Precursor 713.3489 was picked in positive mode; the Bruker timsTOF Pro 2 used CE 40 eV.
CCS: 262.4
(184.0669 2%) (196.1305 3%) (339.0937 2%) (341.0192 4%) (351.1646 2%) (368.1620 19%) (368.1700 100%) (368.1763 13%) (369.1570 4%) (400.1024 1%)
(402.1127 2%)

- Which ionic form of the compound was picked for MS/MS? [2M+Na]+
- Anyone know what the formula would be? C17H23N5O3
- Identify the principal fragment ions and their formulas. 368.1700 C17H23N5NaO3+
